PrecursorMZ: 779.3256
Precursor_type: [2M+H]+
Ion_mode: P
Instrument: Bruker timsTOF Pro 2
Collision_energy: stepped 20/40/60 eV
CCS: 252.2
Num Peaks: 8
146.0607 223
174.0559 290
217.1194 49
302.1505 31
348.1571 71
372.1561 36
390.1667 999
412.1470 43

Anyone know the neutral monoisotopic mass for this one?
389.1587
Anyone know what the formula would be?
C19H23N3O6
Formula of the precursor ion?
C38H47N6O12+
Identify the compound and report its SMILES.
CC(=O)N(CC(=O)O)CC1CN(C(=O)CN2Cc3ccccc3C2=O)CCO1
